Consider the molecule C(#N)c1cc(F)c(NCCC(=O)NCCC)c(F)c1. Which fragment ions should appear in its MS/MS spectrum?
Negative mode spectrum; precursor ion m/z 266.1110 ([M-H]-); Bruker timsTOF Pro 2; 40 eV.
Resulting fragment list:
100.078;0.256 "C5H10NO-",
113.015;0.059,
133.022;0.149,
153.027;1.000 "C7H3F2N2-",
160.031;0.189,
183.044;0.087 "C10H5N3O-",
186.047;0.054 "C10H5FN3-",
187.054;0.071
CCS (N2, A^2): 158.5
